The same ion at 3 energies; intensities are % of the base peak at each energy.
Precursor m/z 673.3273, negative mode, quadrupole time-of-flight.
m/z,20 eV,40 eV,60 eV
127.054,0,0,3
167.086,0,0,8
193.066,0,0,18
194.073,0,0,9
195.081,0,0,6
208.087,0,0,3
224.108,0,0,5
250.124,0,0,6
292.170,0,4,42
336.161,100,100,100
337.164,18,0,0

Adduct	[2M-H]-
Fragments	336.161 C21H22NO3-; 292.170 C20H22NO-; 193.066 C14H9O-
Formula	C21H23NO3
Smiles	CC1CN(C(=O)C2CC2c2ccc3ccccc3c2)CC1CC(=O)O
Name	rac-2-[(3R,4R)-4-methyl-1-[2-(naphthalen-2-yl)cyclopropanecarbonyl]pyrrolidin-3-yl]acetic acid
